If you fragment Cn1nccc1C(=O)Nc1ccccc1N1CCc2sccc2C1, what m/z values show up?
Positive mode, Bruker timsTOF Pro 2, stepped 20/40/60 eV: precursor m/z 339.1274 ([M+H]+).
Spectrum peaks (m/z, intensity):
BEGIN PEAKS
95.060  67;
109.040  1000;
119.061  43;
211.099  157;
229.109  693;
339.128  188
END PEAKS
CCS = 176.5
